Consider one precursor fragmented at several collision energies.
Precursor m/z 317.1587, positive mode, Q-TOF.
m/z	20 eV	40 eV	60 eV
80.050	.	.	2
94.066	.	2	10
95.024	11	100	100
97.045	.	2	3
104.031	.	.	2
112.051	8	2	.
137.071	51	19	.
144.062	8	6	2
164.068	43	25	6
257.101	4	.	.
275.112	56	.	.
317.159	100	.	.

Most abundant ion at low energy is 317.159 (C14H20F3N4O+); at high energy it is 95.024 (C4H3N2O+).
adduct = [M+H]+
fragments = 275.112 C11H14F3N4O+, 164.068 C7H9F3N+, 137.071 C7H9N2O+, 95.024 C4H3N2O+
formula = C14H19F3N4O
smiles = CC(C)n1nccc1C(=O)NCC12CNCC1(C(F)(F)F)C2
